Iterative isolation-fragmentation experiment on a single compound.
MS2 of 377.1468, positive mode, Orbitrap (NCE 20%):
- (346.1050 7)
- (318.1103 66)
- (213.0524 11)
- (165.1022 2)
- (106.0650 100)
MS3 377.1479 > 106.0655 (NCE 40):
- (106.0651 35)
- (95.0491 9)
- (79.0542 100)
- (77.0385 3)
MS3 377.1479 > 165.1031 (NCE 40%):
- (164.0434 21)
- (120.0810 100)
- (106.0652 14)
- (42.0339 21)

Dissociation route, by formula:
C20H20F3N2O2+ -(C13H12F3NO2)-> C7H8N+
1. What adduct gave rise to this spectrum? [M+H]+
2. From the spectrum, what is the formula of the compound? C20H19F3N2O2
3. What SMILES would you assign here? CNC(=O)C(NC(=O)C1CC1c1ccc(C(F)(F)F)cc1)c1ccccc1
